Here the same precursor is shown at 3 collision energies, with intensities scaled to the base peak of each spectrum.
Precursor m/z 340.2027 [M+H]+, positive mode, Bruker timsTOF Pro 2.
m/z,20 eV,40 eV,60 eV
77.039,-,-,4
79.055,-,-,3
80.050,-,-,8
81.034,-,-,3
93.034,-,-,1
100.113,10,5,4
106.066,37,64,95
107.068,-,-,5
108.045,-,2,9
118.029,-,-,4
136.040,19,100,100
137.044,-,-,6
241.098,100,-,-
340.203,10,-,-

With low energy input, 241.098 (C14H13N2O2+) is the prominent product ion; with high energy input, 136.040 (C7H6NO2+) is.
- Deduce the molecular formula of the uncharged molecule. C20H25N3O2
- Enter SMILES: Cc1cc(=O)[nH]cc1C(=O)Nc1ccc(CN2CCCCCC2)cc1
